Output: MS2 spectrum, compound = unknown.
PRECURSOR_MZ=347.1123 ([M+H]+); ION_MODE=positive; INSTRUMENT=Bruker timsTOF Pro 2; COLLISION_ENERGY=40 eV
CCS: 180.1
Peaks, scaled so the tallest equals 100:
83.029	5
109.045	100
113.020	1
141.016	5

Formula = C17H13F3N4O
Smiles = Cc1c(NC(=O)c2cc(F)cc(F)c2)nnn1Cc1ccccc1F
Name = 3,5-difluoro-N-{1-[(2-fluorophenyl)methyl]-5-methyl-1H-1,2,3-triazol-4-yl}benzamide
